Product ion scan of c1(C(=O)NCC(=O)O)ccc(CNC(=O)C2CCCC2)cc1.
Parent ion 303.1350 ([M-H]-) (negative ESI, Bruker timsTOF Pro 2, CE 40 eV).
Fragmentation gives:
mz=112.0772 rel=100 assignment=C6H10NO- | mz=119.0502 rel=7 assignment=C8H7O- | mz=146.0616 rel=3 assignment=C9H8NO- | mz=202.1244 rel=39 assignment=C13H16NO-
